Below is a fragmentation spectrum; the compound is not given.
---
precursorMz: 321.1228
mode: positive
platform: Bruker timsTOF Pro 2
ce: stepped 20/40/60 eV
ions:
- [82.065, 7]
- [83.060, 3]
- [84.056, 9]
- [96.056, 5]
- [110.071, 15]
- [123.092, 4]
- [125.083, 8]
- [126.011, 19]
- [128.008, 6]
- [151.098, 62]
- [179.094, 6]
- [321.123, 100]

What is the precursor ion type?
[M+H]+
Write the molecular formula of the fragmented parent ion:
C14H18ClN6O+
Which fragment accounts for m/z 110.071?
C5H8N3+
Identify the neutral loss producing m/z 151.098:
C7H7ClN2O
Formula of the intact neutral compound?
C14H17ClN6O
Report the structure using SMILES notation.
Cc1nnc2n1CC(C(=O)NCc1ccc(Cl)cn1)N(C)C2
Which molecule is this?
N-[(5-chloropyridin-2-yl)methyl]-3,7-dimethyl-5H,6H,7H,8H-[1,2,4]triazolo[4,3-a]pyrazine-6-carboxamide
